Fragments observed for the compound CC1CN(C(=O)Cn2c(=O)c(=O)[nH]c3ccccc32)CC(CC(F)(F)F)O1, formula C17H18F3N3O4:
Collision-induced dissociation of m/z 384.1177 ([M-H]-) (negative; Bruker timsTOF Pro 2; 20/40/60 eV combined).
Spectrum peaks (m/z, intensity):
peak 117.046 / 14 <C7H5N2->
peak 132.033 / 2 <C7H4N2O->
peak 145.041 / 100 <C8H5N2O->
peak 173.036 / 22 <C9H5N2O2->
peak 201.030 / 10 <C10H5N2O3->
peak 356.123 / 14 <C16H17F3N3O3->
peak 384.118 / 76 <C17H17F3N3O4->
